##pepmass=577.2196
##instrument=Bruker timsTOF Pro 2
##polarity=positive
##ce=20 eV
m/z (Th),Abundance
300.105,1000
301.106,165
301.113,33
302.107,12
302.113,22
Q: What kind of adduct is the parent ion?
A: [2M+Na]+
Q: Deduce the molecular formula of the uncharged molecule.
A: C10H14F3N5O
